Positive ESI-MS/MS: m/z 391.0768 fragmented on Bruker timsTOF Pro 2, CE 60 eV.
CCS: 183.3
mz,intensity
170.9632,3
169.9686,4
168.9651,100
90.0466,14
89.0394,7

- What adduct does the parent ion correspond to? [M+H]+
- What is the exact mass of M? 390.0691
- Based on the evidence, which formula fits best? C17H19BrN4O2
- Please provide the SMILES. O=C(O)c1ccc(NC2CCN(Cc3ccc(Br)cc3)CC2)nn1
